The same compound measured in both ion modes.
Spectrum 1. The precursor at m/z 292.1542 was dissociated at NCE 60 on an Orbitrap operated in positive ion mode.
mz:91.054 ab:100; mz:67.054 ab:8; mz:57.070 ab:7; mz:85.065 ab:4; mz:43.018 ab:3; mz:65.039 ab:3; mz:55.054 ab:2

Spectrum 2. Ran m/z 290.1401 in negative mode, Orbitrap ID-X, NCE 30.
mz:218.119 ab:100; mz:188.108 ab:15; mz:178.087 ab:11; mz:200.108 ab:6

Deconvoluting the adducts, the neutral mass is 291.1469 from 292.1542 as [M+H]+; 291.1474 from 290.1401 as [M-H]-.
What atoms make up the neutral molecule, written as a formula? C16H21NO4
Propose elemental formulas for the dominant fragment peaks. from the [M-H]- precursor, 218.119 C13H16NO2-; 200.108 C13H14NO-; 188.108 C12H14NO-; 178.087 C10H12NO2-
Compound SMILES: O=C(O)CCN(Cc1ccccc1)C(=O)C1CCOCC1
